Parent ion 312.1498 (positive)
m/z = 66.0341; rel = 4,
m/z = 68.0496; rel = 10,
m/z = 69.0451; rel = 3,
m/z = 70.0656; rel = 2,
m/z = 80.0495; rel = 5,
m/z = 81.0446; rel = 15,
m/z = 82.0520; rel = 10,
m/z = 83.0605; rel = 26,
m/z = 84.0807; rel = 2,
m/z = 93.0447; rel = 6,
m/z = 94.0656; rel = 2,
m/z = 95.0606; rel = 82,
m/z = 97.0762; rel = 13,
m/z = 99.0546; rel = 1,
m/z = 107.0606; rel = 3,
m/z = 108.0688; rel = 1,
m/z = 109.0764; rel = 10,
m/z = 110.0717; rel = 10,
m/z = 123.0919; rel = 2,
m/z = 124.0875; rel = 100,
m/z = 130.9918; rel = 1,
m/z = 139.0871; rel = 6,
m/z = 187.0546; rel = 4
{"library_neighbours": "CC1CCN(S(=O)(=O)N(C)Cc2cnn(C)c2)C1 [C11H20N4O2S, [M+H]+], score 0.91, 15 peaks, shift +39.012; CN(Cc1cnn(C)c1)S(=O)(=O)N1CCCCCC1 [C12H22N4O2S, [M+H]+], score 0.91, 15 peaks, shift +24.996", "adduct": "[M+H]+", "formula": "C13H21N5O2S", "smiles": "CN(Cc1cnn(C)c1)S(=O)(=O)c1cn[nH]c1C(C)(C)C", "instrument": "Bruker timsTOF Pro 2", "collision_energy": "60 eV", "ccs": "177.0"}
